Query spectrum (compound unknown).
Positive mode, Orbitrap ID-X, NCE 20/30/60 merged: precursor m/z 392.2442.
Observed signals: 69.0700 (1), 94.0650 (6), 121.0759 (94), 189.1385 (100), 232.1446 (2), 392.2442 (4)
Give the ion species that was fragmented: [M+H]+. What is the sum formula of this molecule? C23H29N5O. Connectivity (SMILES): CC(C)(C#N)c1ccc(NC(=O)NC2CCCc3cn(C4CCCC4)nc32)cc1.
